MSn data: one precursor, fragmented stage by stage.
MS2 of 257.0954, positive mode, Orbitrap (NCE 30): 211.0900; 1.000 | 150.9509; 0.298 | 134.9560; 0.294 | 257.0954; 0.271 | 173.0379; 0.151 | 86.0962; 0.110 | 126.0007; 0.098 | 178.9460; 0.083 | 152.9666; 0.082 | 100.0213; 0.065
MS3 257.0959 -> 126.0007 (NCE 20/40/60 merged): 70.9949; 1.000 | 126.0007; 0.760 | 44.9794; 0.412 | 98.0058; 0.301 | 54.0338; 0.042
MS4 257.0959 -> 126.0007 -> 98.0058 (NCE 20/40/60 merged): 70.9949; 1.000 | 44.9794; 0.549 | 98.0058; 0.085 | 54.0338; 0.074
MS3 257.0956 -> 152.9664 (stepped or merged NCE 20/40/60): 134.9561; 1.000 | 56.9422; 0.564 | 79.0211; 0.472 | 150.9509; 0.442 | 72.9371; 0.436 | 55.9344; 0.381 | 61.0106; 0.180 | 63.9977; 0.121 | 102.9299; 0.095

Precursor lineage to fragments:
C11H17N2O3S+ -(C6H13NO2)-> C5H4NOS+ -(CO)-> C4H4NS+
Q: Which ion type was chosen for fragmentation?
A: [M+H]+
Q: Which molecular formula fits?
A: C11H16N2O3S
Q: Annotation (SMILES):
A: Cc1ncsc1C(=O)NC(C(=O)O)C(C)(C)C
